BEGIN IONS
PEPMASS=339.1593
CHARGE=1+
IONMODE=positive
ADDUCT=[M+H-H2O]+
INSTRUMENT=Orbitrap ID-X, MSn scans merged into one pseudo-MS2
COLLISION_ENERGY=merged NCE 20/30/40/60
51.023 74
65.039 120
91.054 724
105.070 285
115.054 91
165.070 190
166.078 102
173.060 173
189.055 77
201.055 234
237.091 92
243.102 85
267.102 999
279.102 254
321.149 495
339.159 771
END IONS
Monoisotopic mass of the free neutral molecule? 356.1624
Formula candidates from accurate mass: C12H26FN4O5P (+0.3 ppm), C21H24O5 (+0.6 ppm), C15H17FN10 (+1.2 ppm), C11H22F2N6O5 (+1.7 ppm), C11H25FN6O4S (-4.5 ppm); 30 CHNOPSFCl formulas within 5 ppm
Identify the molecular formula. C21H24O5
Which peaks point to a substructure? 91.054 = benzyl/tropylium
What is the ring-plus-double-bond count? 10
Chemical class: Phenylpropanoids and polyketides > Stilbenes
Putative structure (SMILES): COc1cc(CCc2ccccc2)c(C(=O)O)c2c1CC(C(C)(C)O)O2
